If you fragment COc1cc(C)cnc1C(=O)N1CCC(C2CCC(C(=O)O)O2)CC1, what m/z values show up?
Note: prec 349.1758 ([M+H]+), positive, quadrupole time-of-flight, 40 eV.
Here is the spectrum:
154.1236 2 C9H16NO+
150.0559 58 C8H8NO2+
122.0611 52 C7H8NO+
92.0504 100 C6H6N+
CCS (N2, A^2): 178.9
